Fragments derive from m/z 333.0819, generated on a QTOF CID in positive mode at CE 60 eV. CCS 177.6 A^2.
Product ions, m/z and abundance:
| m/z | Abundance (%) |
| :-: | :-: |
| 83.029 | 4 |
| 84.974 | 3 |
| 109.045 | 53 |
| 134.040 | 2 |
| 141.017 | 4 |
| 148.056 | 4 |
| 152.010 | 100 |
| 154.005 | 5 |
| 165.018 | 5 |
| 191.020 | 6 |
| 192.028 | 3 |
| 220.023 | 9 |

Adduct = [M+H]+
Formula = C15H13FN4O2S
Smiles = C(c1cccc(F)c1)c1nc(C(=O)NC(C)c2ncon2)cs1
